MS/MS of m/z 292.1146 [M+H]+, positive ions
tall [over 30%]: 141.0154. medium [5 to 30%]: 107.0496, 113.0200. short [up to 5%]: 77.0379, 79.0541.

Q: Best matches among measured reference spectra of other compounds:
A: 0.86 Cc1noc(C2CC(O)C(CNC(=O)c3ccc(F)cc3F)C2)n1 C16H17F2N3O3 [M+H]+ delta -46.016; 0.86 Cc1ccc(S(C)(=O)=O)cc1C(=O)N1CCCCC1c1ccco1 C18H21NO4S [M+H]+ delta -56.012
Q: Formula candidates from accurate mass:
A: C16H15F2NO2 (+0.8 ppm), C11H13N7O3 (-2.3 ppm), C13H22ClNO2S (+4.6 ppm); 33 CHNOPSFCl formulas within 10 ppm
Q: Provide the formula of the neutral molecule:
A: C16H15F2NO2
Q: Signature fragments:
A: 107.0496 = hydroxybenzyl
Q: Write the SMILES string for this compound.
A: O=C(NCCCc1ccc(O)cc1)c1ccc(F)cc1F
Q: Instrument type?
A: Bruker timsTOF Pro 2
Q: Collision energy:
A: 40 eV
Q: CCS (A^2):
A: 158.0
